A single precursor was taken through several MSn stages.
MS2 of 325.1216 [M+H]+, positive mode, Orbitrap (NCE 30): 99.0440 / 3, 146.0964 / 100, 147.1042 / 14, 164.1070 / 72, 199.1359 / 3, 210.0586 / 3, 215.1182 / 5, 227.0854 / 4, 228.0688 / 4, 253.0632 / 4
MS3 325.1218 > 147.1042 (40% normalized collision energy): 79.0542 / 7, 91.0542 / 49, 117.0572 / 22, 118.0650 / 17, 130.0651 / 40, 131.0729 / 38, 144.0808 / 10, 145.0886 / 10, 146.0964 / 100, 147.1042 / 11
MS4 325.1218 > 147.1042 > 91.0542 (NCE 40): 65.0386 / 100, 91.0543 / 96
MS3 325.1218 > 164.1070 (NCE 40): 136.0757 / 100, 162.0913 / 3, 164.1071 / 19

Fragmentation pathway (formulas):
C15H21N2O4S+ -(C5H8NO4S)-> C10H13N+ -(C3H6N)-> C7H7+
- Determine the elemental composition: C15H20N2O4S
- Candidate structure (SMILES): CN1CCCc2ccc(S(=O)(=O)NC(=O)C3(C)COC3)cc21
